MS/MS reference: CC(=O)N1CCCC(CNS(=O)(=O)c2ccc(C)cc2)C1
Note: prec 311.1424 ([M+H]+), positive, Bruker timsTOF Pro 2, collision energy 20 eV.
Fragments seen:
[98.097, 0.05] C6H12N+, [111.092, 0.04] C6H11N2+, [139.021, 0.06] C7H7OS+, [139.123, 0.04] C8H15N2+, [140.107, 0.06] C8H14NO+, [269.132, 0.98] C13H21N2O2S+, [271.131, 0.06], [293.132, 0.13] C15H21N2O2S+, [311.143, 1.00] C15H23N2O3S+
